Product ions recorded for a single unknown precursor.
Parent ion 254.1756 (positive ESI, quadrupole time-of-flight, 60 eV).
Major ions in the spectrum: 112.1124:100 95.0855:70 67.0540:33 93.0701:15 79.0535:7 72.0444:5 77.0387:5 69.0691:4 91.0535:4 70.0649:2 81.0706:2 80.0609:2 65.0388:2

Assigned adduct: [M+H]+. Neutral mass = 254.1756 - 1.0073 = 253.1683 Da.
Candidates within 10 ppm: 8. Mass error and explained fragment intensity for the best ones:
C14H23NO3 +2.1 ppm, 100%
C8H24N5O2P +6.2 ppm, 45%
C12H20FN5 -7.7 ppm, 100%
Coverage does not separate C14H23NO3 from C12H20FN5; the formula is C14H23NO3 (+2.1 ppm, RDBE 4).
Product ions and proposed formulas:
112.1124 C7H14N+, loss of C7H10O3
95.0855 C7H11+, loss of C7H13NO3
93.0701 C7H9+, loss of C7H15NO3
79.0535 C6H7+, loss of C8H17NO3
77.0387 C6H5+, loss of C8H19NO3
72.0444 C3H6NO+, loss of C11H18O2
67.0540 C5H7+, loss of C9H17NO3
Assign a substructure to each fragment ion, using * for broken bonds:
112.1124 *NC1(*)CCCCCC1
95.0855 *C1(*)CCCCCC1
93.0701 *C1(*)CCCCCC1
The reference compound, COC(=O)C1(NC(=O)C2CCC2)CCCCCC1, has the formula C14H23NO3.
